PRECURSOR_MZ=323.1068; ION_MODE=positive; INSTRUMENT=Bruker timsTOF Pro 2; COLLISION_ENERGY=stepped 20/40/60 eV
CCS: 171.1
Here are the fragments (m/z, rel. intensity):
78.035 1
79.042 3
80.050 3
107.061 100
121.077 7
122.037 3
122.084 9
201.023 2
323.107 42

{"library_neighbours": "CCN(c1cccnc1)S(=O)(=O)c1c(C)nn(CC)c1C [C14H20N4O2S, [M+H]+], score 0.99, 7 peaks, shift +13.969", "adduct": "[M+H]+", "neutral_mass": "322.0987", "formula": "C15H18N2O4S", "smiles": "CCN(c1cccnc1)S(=O)(=O)c1cccc(OC)c1OC"}
